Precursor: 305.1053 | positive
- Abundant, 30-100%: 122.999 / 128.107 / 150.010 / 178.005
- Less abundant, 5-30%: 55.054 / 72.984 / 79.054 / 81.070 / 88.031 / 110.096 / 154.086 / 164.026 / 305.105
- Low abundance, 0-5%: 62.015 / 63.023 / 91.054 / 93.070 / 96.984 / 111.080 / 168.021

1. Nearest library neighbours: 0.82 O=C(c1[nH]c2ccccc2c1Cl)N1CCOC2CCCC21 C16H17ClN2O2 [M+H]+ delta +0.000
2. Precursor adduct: [M+H]+
3. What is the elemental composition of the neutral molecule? C16H17ClN2O2
4. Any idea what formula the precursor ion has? C16H18ClN2O2+
5. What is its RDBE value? 9
6. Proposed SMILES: O=C(c1cc2ccc(Cl)cc2[nH]1)N1CC(C2CCOC2)C1
7. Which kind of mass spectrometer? Orbitrap ID-X, MSn scans merged into one pseudo-MS2
8. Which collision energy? NCE 20/30/40/60 merged
